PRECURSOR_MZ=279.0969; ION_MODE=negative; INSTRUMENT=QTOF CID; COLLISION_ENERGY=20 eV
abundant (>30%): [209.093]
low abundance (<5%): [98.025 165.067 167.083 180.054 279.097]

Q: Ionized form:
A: [M-H]-
Q: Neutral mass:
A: 280.1035
Q: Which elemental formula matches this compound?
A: C11H15F3N2O3
Q: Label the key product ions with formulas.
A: 209.093 C10H13N2O3-, 167.083 C8H11N2O2-
Q: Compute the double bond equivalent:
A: 4
Q: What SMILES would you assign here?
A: CCc1noc(C)c1C(=O)NCC(C)(O)C(F)(F)F
Q: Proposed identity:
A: 3-ethyl-5-methyl-N-(3,3,3-trifluoro-2-hydroxy-2-methylpropyl)-1,2-oxazole-4-carboxamide
